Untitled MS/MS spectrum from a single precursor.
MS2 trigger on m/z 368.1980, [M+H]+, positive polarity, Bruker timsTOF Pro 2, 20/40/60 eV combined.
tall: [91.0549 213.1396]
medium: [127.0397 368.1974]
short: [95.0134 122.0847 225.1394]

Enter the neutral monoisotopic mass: 367.1896. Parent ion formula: C21H26N3O3+. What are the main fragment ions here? 213.1396 C14H17N2+, 127.0397 C6H7O3+, 95.0134 C5H3O2+, 91.0549 C7H7+. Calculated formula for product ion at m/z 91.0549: C7H7+. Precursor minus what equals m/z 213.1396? C7H9NO3. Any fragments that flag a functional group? 91.0549 = benzyl/tropylium. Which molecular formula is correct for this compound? C21H25N3O3. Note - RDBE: 11. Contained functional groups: ester; amide; methoxy; benzene ring; imidazole. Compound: methyl 1-[2-(1-benzyl-1H-imidazol-2-yl)-3,3-dimethylazetidine-1-carbonyl]cyclopropane-1-carboxylate. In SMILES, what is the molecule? COC(=O)C1(C(=O)N2CC(C)(C)C2c2nccn2Cc2ccccc2)CC1.
